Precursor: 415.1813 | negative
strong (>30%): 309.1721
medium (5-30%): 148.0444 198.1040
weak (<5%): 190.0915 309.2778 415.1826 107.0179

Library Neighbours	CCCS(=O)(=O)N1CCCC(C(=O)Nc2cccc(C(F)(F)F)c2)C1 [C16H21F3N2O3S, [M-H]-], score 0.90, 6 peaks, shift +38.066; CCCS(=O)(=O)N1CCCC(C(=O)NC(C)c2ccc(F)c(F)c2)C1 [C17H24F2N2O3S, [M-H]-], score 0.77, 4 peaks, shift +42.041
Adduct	[M-H]-
Formula	C21H28N4O3S
Precursor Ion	C21H27N4O3S-
Smiles	CCCS(=O)(=O)N1CCCC(C(=O)Nc2c3c(nn2-c2ccccc2)CCC3)C1
Instrument	Bruker timsTOF Pro 2
Collision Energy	40 eV
Ccs	195.3
